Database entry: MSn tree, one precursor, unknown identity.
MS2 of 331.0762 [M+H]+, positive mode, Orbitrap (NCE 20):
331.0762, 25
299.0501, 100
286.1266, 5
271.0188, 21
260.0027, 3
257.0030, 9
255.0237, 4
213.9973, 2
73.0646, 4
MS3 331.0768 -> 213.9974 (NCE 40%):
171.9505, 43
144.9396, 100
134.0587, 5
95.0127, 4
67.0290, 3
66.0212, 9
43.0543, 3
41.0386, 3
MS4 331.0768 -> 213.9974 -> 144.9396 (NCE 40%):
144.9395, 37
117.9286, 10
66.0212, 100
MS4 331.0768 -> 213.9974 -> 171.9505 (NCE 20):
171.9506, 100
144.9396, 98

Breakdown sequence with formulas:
C12H20BrN4O2+ -(C5H11NO2)-> C7H9BrN3+ -(C3H6)-> C4H3BrN3+
Q: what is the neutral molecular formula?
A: C12H19BrN4O2
Q: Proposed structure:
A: n1cc(Br)c(C(=O)NCCCOC)nc1NC(C)C
